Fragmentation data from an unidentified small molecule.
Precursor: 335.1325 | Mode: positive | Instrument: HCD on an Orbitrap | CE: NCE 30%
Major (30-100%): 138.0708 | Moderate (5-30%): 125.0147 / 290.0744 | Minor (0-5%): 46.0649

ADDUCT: [M+H]+
NEUTRAL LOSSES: C2H7N (dimethylamine or ethylamine) to 290.0744
FORMULA: C18H20ClFN2O
SMILES: CN(C)C(CNC(=O)Cc1ccc(Cl)cc1)c1ccc(F)cc1
